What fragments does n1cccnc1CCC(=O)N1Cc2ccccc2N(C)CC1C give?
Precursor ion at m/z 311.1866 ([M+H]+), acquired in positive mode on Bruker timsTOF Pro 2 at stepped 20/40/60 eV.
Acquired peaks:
135.056 -- 100
107.061 -- 69
134.072 -- 11
311.187 -- 9
192.114 -- 6
177.139 -- 4
80.050 -- 3
160.113 -- 3
Ion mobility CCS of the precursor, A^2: 172.3
